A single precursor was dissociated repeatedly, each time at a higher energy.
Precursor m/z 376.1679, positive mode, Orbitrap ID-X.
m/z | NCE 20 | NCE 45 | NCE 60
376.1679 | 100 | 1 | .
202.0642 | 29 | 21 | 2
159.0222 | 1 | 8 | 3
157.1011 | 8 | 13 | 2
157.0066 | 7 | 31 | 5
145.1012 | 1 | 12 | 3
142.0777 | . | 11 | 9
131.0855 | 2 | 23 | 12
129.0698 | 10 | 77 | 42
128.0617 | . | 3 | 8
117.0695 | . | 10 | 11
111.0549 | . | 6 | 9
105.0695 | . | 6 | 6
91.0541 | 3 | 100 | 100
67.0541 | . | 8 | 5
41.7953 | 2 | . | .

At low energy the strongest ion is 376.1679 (C19H26N3O3S+), but at high energy 91.0541 (C7H7+) outgrows it.
What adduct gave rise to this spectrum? [M+H]+. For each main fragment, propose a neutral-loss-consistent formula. 202.0642 C7H12N3O2S+; 157.1011 C12H13+; 157.0066 C5H5N2O2S+; 145.1012 C11H13+; 142.0777 C11H10+; 131.0855 C10H11+; 129.0698 C10H9+; 117.0695 C9H9+. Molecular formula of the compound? C19H25N3O3S. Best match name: N,N-dimethyl-6-{[(4-phenyloxan-4-yl)methyl]amino}pyridine-3-sulfonamide. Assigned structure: CN(C)S(=O)(=O)c1ccc(NCC2(c3ccccc3)CCOCC2)nc1.
